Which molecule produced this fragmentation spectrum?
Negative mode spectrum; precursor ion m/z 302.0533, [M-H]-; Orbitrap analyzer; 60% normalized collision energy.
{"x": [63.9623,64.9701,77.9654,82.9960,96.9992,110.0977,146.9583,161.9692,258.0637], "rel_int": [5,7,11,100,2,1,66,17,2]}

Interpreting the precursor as [M-H]- gives M = 302.0533 + 1.0073, i.e. 303.0606 Da.
At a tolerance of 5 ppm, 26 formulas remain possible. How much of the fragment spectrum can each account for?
C11H15FN3O2PS -0.3 ppm, 69%
C9H18FNO5S2 -1.5 ppm, 100%
C12H17NO4S2 +2.2 ppm, 100%
C8H16F2N3O3PS -4.1 ppm, 68%
C9H16ClF2N3O2S -4.6 ppm, 68%
Rather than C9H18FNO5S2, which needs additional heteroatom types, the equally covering C12H17NO4S2 is selected (+2.2 ppm, RDBE 5).
With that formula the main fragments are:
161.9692 C4H4NO2S2-, loss of C8H12O2
146.9583 C4H3O2S2-, loss of C8H13NO2
82.9960 C4H3S-, loss of C8H13NO4S
77.9654 NO2S-, loss of C12H16O2S
64.9701 HO2S-, loss of C12H15NO2S
Annotated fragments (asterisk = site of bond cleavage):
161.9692 *N(*)S(=O)(=O)c1cccs1
146.9583 *S(=O)(=O)c1cccs1
82.9960 *c1cccs1
Structure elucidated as S(=O)(=O)(c1cccs1)N1CCC(C(=O)O)(C(C)C)C1; its formula is C12H17NO4S2.
